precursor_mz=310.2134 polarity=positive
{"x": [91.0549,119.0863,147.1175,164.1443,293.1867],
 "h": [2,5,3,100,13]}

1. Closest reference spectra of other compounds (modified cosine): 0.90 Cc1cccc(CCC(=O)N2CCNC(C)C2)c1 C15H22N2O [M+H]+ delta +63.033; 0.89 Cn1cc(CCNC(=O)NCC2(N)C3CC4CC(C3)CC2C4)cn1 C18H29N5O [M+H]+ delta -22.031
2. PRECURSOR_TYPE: [M+H]+
3. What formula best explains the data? C16H27N3O3
4. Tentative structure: NC1(CNC(=O)NC2COCC2O)C2CC3CC(C2)CC1C3
5. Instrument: Bruker timsTOF Pro 2
6. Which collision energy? 40 eV
7. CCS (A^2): 175.1
